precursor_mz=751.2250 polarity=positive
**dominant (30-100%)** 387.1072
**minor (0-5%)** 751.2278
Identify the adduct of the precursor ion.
[2M+Na]+
Formula:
C19H16N4O4
Degrees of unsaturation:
14
Which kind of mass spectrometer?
Bruker timsTOF Pro 2
Collision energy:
stepped 20/40/60 eV
Collision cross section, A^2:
249.1
